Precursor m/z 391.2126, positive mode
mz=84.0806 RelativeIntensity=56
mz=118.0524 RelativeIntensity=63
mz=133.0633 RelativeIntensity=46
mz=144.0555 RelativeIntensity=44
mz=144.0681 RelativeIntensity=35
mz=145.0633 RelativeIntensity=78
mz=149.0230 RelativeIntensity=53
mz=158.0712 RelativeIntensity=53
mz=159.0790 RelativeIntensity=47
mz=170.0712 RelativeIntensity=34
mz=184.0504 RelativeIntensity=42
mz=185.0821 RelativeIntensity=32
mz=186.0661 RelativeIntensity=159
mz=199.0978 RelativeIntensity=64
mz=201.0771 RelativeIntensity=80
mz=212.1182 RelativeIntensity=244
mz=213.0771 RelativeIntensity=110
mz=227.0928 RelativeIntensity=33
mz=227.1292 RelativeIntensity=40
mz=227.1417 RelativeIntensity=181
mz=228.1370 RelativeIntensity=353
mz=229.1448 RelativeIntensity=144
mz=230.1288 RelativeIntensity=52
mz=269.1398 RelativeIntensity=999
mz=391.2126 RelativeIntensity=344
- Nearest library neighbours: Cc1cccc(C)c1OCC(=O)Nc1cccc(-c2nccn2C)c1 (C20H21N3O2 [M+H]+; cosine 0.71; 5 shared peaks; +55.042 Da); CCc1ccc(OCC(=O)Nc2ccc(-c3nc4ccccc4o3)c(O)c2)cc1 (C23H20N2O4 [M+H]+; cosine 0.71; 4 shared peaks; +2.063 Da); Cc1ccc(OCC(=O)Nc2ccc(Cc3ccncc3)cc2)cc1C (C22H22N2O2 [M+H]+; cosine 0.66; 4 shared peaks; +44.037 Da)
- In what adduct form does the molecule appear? [M+H]+
- Candidate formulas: C23H26N4O2 (-0.6 ppm), C13H32F2N6OS2 (+1.6 ppm), C20H27FN4O3 (-3.6 ppm); 37 CHNOPSFCl formulas within 5 ppm
- State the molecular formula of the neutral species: C23H26N4O2
- Annotate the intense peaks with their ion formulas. 269.1398 C15H17N4O+; 229.1448 C13H17N4+; 213.0771 C11H9N4O+; 212.1182 C13H14N3+; 201.0771 C10H9N4O+; 199.0978 C11H11N4+; 186.0661 C10H8N3O+; 145.0633 C8H7N3+
- how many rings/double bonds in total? 13
- Translate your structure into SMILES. COc1ccc(CCC(=O)Nc2ccc3ncnc(N4CCCCC4)c3c2)cc1
- Proper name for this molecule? 3-(4-METHOXYPHENYL)-N-[4-(PIPERIDIN-1-YL)QUINAZOLIN-6-YL]PROPANAMIDE
- Instrument: Orbitrap ID-X, MSn scans merged into one pseudo-MS2
- CE: NCE 20/40/60 merged
